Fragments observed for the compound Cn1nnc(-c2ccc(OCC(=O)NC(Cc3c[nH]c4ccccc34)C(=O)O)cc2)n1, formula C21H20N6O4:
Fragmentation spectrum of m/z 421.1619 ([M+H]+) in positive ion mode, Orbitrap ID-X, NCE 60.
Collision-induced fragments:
strong (>30%): 170.0597 [C11H8NO+] 158.0833 [C10H10N2+] 144.0804 [C10H10N+] 130.0647 [C9H8N+]
medium (5-30%): 188.0700 [C11H10NO2+] 185.0705 [C11H9N2O+] 171.0913 [C11H11N2+] 157.0755 [C10H9N2+] 156.0804 [C11H10N+] 154.0647 [C11H8N+] 149.0705 146.0596 143.0725 [C10H9N+] 142.0647 [C10H8N+] 118.0647 [C8H8N+] 92.0490
